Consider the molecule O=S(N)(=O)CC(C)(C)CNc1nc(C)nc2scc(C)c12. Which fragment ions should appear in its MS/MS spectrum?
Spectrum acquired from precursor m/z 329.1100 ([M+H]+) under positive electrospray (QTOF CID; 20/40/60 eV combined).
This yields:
152.041(9)
163.033(8)
164.041(15)
180.060(10)
192.060(8)
193.068(26)
234.107(4)
329.112(100)
Ion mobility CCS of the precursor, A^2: 171.7
